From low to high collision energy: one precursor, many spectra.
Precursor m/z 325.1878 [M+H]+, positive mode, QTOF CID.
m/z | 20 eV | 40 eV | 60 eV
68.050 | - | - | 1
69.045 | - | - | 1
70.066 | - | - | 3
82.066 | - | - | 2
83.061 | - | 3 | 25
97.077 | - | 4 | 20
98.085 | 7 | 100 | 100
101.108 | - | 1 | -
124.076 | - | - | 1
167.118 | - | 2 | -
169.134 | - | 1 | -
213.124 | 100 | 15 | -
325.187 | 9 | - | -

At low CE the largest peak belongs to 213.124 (C10H17N2O3+); by high CE, 98.085 (C5H10N2+) is largest.
1. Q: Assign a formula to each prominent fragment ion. 213.124 C10H17N2O3+, 98.085 C5H10N2+, 97.077 C5H9N2+, 83.061 C4H7N2+
2. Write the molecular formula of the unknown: C15H24N4O4
3. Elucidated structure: CCCc1noc(CN2CCN(C3(C(=O)O)CCOC3)CC2)n1
